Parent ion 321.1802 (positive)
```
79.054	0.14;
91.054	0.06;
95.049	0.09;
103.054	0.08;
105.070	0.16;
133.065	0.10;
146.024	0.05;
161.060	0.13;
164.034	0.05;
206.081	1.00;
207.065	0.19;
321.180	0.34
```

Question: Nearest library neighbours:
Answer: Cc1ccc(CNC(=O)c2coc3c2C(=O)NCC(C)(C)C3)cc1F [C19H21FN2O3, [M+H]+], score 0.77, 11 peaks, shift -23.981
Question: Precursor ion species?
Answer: [M+H]+
Question: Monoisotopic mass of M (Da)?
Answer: 320.1736
Question: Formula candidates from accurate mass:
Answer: C17H24N2O4 (-2.1 ppm), C10H21FN8O3 (+2.7 ppm), C17H27ClF2O (+3.4 ppm); 12 CHNOPSFCl formulas within 5 ppm
Question: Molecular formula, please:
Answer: C17H24N2O4
Question: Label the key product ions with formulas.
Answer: 207.065 C11H11O4+, 206.081 C11H12NO3+, 161.060 C10H9O2+, 105.070 C8H9+, 79.054 C6H7+
Question: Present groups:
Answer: amide, lactam, furan
Question: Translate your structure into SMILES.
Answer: CC1(C)CNC(=O)c2c(C(=O)N3CCOCCC3C)coc2C1
Question: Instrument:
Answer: Orbitrap ID-X, MSn scans merged into one pseudo-MS2
Question: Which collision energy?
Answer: NCE 20/40/45/60 merged
